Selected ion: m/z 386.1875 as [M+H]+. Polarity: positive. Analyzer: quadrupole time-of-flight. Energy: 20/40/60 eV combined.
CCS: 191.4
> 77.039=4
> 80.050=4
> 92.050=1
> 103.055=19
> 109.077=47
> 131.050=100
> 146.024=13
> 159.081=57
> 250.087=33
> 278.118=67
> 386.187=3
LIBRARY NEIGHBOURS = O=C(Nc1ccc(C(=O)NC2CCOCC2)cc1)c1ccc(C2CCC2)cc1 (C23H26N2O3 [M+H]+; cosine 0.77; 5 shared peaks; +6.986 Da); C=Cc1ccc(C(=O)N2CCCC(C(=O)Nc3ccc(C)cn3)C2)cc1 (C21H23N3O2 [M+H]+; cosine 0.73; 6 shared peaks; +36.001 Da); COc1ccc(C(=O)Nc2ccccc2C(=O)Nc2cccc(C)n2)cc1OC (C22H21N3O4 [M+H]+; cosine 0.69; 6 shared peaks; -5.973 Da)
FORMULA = C24H23N3O2
FRAGMENTS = 278.118 C18H16NO2+, 159.081 C11H11O+, 131.050 C9H7O+
DIAGNOSTIC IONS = 77.039 = phenyl
SMILES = O=C(Nc1ccccc1C(=O)NCc1cccnc1)c1ccc(C2CCC2)cc1
NAME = 4-cyclobutyl-N-(2-{[(pyridin-3-yl)methyl]carbamoyl}phenyl)benzamide
